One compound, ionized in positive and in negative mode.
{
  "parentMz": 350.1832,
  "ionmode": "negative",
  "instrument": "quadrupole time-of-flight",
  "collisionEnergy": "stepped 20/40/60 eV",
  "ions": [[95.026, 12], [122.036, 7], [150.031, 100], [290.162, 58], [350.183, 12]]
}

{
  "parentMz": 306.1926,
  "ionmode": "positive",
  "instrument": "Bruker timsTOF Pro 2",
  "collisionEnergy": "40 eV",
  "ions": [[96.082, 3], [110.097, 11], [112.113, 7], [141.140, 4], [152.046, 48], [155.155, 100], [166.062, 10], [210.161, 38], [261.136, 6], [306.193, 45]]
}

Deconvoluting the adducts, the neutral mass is 305.1850 from 350.1832 as [M+HCOO]-; 305.1853 from 306.1926 as [M+H]+.
FORMULA: C15H23N5O2
FRAGMENTS: from the [M+H]+ precursor, 261.136 C13H17N4O2+; 166.062 C7H8N3O2+; 152.046 C6H6N3O2+; 112.113 C7H14N+; 110.097 C7H12N+
SMILES: COc1ccnc(CNC(=O)N2CCC3(CCN(C)C3)C2)n1
NAME: N-[(4-methoxypyrimidin-2-yl)methyl]-7-methyl-2,7-diazaspiro[4.4]nonane-2-carboxamide
